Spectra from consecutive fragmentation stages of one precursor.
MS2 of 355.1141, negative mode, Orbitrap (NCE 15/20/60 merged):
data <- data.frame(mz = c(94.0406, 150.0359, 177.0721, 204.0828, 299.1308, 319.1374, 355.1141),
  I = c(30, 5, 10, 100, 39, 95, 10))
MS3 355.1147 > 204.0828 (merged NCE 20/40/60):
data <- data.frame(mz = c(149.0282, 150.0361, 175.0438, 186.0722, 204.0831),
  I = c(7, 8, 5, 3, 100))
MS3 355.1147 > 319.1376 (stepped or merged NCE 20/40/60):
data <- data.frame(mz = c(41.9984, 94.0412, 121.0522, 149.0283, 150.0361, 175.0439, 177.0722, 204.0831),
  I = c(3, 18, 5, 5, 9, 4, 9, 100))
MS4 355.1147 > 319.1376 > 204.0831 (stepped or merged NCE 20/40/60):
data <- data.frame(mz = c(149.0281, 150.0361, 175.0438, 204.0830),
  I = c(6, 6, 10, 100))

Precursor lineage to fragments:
C16H18ClF2N4O- -(C4H7ClFN3)-> C12H11FNO-
C16H18ClF2N4O- -(ClH)-> C16H17F2N4O- -(C4H6FN3)-> C12H11FNO-
1. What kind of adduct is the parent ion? [M+Cl]-
2. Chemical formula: C16H18F2N4O
3. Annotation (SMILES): CC(NC(=O)C1(c2ccc(F)cc2F)CCCC1)c1ncn[nH]1
